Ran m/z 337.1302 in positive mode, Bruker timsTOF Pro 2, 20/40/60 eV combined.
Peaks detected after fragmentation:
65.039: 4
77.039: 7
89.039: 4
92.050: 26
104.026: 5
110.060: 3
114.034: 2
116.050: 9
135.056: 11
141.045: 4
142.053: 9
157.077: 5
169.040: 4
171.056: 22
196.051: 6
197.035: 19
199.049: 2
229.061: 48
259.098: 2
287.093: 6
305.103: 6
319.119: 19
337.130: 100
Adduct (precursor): [M+H]+. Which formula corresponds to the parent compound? C18H16N4O3. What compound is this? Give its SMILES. O=C(Nc1cccc(C)n1)c1cc(C(=O)OC)nn1-c1ccccc1. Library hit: methyl 5-[(6-methylpyridin-2-yl)carbamoyl]-1-phenyl-1H-pyrazole-3-carboxylate.
